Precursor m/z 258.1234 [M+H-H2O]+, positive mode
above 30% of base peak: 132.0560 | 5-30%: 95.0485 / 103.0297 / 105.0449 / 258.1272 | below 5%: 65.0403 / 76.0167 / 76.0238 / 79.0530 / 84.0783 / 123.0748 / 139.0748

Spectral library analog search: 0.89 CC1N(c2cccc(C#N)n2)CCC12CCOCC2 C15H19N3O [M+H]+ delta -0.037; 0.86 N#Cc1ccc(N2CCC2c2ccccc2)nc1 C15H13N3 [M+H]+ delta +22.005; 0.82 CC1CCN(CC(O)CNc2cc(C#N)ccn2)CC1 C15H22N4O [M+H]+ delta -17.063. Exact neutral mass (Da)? 275.1270. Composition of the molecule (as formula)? C14H17N3O3. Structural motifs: carboxylic acid; nitrile; pyridine. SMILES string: N#Cc1ccnc(NCC(C(=O)O)C2CCOCC2)c1. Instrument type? Bruker timsTOF Pro 2. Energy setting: stepped 20/40/60 eV. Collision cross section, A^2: 160.6.
